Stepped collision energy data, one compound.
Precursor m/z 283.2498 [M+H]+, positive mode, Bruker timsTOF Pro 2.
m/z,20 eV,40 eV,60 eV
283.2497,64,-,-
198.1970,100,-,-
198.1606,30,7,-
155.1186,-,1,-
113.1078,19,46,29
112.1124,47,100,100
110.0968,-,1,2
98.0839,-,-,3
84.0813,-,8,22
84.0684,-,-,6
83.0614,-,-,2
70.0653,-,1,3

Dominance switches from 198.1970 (C11H24N3+) to 112.1124 (C7H14N+) across the collision energy range.
fragments: 198.1970 C11H24N3+; 198.1606 C10H20N3O+; 113.1078 C6H13N2+; 112.1124 C7H14N+; 84.0813 C5H10N+
formula: C15H30N4O
smiles: CC(C)NC(=O)N1CCN(CCN2CCCCC2)CC1
